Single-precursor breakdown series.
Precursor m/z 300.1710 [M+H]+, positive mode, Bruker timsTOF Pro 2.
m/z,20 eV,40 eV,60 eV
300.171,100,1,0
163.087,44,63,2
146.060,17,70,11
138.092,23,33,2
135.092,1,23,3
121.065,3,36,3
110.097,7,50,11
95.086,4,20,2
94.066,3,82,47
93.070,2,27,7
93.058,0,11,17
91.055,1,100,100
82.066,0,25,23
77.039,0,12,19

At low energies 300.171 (C17H22N3O2+) dominates the spectrum; 91.055 (C7H7+) does so at high energies.
Fragments	163.087 C9H11N2O+; 146.060 C9H8NO+; 135.092 C8H11N2+; 121.065 C8H9O+; 110.097 C7H12N+; 95.086 C7H11+; 94.066 C6H8N+; 93.070 C7H9+
Formula	C17H21N3O2
Smiles	Cc1ccccc1OCc1noc(C2CC3CCC2NC3)n1
Name	6-{3-[(2-methylphenoxy)methyl]-1,2,4-oxadiazol-5-yl}-2-azabicyclo[2.2.2]octane
